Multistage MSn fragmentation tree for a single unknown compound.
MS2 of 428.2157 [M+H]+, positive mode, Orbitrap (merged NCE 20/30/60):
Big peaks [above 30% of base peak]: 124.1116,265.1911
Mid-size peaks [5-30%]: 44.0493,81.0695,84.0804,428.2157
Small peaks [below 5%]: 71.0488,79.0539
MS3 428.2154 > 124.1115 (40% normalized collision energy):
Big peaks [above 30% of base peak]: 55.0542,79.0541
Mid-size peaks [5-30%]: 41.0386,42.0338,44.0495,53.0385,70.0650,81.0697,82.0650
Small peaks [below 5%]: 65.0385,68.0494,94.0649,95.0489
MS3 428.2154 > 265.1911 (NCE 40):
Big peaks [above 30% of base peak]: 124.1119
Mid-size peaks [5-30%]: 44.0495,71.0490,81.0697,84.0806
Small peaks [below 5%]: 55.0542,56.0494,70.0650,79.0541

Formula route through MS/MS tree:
C21H29F3N3O3+ -(C13H15F3N2O3)-> C8H14N+
C21H29F3N3O3+ -(C6H4F3NO)-> C15H25N2O2+
Formula: C21H28F3N3O3. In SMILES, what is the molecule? O=C(C1CCCO1)N1CCC(N2CCC(Oc3ccc(C(F)(F)F)cn3)CC2)CC1. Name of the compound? 1'-(oxolane-2-carbonyl)-4-{[5-(trifluoromethyl)pyridin-2-yl]oxy}-1,4'-bipiperidine.
